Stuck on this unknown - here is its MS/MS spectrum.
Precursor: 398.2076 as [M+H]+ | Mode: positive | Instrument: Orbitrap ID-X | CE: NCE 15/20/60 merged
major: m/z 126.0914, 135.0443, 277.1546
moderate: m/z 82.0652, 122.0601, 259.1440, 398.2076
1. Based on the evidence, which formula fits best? C22H27N3O4
2. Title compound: N-[(2H-1,3-BENZODIOXOL-5-YL)METHYL]-2-[1-(3,5-DIMETHYL-1H-PYRROLE-2-CARBONYL)PIPERIDIN-4-YL]ACETAMIDE
3. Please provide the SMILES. Cc1cc(C)c(C(=O)N2CCC(CC(=O)NCc3ccc4c(c3)OCO4)CC2)[nH]1
